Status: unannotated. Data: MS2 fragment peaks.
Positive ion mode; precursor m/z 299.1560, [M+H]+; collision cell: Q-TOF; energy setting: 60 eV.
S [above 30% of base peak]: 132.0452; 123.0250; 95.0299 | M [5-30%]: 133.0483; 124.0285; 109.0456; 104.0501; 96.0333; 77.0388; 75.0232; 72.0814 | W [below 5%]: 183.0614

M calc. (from [M+H]+): 299.1560 - 1.0073 = 298.1487 Da
Candidate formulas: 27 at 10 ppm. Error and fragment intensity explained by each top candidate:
C15H20F2N2O2 -1.9 ppm, 98%
C18H19FN2O +2.0 ppm, 96%
C13H22N4O2S +8.0 ppm, 76%
C15H23FN2OS -9.4 ppm, 96%
Both C18H19FN2O and C15H20F2N2O2 annotate the same product ions, yet the formula is C18H19FN2O (+2.0 ppm, RDBE 10).
MS2 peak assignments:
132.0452 C8H6NO+, loss of C10H14FN
123.0250 C7H4FO+, loss of C11H16N2
109.0456 C7H6F+, loss of C11H14N2O; fluorobenzyl
95.0299 C6H4F+, loss of C12H16N2O
77.0388 C6H5+, loss of C12H15FN2O; phenyl
75.0232 C6H3+, loss of C12H17FN2O
72.0814 C4H10N+, loss of C14H10FNO
Cleaved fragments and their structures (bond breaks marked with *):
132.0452 *Cc1ccccc1NC(*)=O
123.0250 *C(=O)c1cccc(F)c1
95.0299 *c1cccc(F)c1
72.0814 *N1CCCC1
The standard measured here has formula C18H19FN2O and structure O=C(Nc1ccccc1CN1CCCC1)c1cccc(F)c1.
